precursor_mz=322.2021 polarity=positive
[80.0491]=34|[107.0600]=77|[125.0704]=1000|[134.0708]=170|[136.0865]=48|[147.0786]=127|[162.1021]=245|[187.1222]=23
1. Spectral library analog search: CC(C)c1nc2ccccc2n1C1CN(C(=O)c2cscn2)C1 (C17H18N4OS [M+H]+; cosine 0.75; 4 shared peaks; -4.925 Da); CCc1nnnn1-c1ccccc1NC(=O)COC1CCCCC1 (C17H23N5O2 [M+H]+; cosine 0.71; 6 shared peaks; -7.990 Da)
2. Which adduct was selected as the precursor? [M+H]+
3. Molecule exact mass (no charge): 321.1953
4. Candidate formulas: C15H28FNO5 (-1.0 ppm), C11H24F5N5 (-1.1 ppm), C19H23N5 (-1.6 ppm), C16H29F2NOS (+3.2 ppm), C16H32FNS2 (-3.7 ppm); 7 CHNOPSFCl formulas within 5 ppm
5. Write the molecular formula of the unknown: C19H23N5
6. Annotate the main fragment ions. 162.1021 C9H12N3+, 147.0786 C8H9N3+, 134.0708 C7H8N3+
7. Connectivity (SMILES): CCc1cnc(N2CC(n3c(C(C)C)nc4ccccc43)C2)nc1
8. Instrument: Orbitrap ID-X
9. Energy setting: NCE 60
